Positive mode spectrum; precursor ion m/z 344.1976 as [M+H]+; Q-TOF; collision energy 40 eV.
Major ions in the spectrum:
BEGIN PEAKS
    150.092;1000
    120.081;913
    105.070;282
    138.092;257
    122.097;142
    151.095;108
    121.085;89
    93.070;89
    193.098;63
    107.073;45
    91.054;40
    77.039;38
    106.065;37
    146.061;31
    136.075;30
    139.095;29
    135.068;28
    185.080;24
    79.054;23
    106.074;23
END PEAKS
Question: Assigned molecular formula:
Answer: C19H25N3O3
Question: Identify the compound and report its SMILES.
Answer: COCc1ccccc1CNC(=O)NCc1c(C)cc(C)nc1OC
